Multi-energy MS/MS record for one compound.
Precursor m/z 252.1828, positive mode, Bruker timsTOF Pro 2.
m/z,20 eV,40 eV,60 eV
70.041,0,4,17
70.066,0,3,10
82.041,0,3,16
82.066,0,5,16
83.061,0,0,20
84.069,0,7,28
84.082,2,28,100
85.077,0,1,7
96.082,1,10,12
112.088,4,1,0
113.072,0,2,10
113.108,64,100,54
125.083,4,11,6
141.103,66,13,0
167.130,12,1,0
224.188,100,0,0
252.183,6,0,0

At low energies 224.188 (C11H22N5+) dominates the spectrum; 84.082 (C5H10N+) does so at high energies.
Note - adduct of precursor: [M+H]+. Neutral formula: C12H21N5O. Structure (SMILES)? CCC1C(=O)NCCN1Cc1ncnn1C(C)C.
